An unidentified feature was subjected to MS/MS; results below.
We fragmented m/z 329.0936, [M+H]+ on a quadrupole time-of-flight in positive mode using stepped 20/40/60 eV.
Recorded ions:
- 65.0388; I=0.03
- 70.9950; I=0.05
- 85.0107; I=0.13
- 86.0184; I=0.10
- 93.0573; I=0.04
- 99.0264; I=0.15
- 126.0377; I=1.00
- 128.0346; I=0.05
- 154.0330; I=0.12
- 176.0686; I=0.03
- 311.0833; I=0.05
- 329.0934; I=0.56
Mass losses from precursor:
H2O (water) to 311.0833
Elemental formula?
C15H15F3N2OS
Chemical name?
2-(4-ethyl-1,3-thiazol-2-yl)-N-[4-methyl-3-(trifluoromethyl)phenyl]acetamide
Write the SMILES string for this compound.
CCc1csc(CC(=O)Nc2ccc(C)c(C(F)(F)F)c2)n1
